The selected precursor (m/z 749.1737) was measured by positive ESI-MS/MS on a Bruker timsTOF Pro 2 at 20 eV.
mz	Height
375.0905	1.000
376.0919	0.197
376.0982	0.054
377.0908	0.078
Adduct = [2M+H]+
Formula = C20H14N4O2S
